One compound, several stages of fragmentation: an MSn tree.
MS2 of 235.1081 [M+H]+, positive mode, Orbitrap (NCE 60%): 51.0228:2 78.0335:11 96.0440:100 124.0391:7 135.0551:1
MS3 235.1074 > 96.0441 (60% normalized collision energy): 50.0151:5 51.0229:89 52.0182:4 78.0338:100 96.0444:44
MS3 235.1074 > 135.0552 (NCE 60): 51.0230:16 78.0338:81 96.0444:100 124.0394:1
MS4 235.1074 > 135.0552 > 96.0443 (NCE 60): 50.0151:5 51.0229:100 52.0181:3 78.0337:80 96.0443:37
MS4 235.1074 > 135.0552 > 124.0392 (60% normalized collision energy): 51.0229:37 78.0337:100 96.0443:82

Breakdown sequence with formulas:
C12H15N2O3+ -(C7H9NO2)-> C5H6NO+
C12H15N2O3+ -(C5H8O2)-> C7H7N2O+ -(C2HN)-> C5H6NO+
{"formula": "C12H14N2O3", "smiles": "O=C(O)C1CCN(C(=O)c2ccccn2)CC1"}
